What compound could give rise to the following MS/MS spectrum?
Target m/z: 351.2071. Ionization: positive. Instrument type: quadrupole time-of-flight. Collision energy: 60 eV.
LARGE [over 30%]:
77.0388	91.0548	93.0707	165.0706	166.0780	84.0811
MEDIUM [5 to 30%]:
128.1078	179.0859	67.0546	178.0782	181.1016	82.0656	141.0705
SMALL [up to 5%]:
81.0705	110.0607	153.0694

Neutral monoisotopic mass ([M+H]+): 351.2071 - 1.0073 = 350.1998 Da
At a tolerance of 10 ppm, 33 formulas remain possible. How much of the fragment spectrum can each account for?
C13H28FN6O2P +0.8 ppm, 88%
C22H26N2O2 +1.1 ppm, 100%
C18H22N8 +8.8 ppm, 94%
No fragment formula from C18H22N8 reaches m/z 128.1078, yet C22H26N2O2 explains it as C7H14NO+.
C22H26N2O2 explains the most fragment signal, so it is taken as the formula (+1.1 ppm, 11 rings plus double bonds).
Product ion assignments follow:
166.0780 C13H10+, loss of C9H17N2O2
165.0706 C13H9+, loss of C9H18N2O2
93.0707 C7H9+, loss of C15H18N2O2
91.0548 C7H7+, loss of C15H20N2O2; benzyl/tropylium
77.0388 C6H5+, loss of C16H22N2O2; phenyl
Matched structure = N-(2-{[1,1'-biphenyl]-3-yl}ethyl)-3-hydroxy-8-azabicyclo[3.2.1]octane-8-carboxamide, C22H26N2O2, O=C(NCCc1cccc(-c2ccccc2)c1)N1C2CCC1CC(O)C2
